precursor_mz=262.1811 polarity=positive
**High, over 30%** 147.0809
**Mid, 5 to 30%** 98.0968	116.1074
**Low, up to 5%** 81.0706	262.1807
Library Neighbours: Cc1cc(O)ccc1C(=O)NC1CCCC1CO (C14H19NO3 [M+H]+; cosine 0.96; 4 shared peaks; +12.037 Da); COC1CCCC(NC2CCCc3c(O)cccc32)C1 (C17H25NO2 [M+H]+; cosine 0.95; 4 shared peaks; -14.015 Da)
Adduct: [M+H]+
Candidate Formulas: C13H24FNO3 (-0.8 ppm), C16H23NO2 (+3.6 ppm), C13H27NO2S (-9.3 ppm); 6 CHNOPSFCl formulas within 10 ppm
Formula: C16H23NO2
Groups: phenol, alcohol, secondary amine, benzene ring
Smiles: Oc1ccc2c(c1)C(NC1CCCCC1O)CCC2
Name: 8-{[(1R,2R)-2-hydroxycyclohexyl]amino}-5,6,7,8-tetrahydronaphthalen-2-ol
Instrument: Bruker timsTOF Pro 2
Collision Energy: 20 eV
Ccs: 163.6
